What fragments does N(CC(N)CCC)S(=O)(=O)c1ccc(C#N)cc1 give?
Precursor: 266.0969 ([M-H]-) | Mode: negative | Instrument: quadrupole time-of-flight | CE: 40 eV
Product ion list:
HIGH [> 30 %]: [102.0346,118.0306]
MID [5–30 %]: [117.0465,165.9962]
LOW [≤ 5 %]: [116.0392,131.0620]
CCS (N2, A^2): 162.8
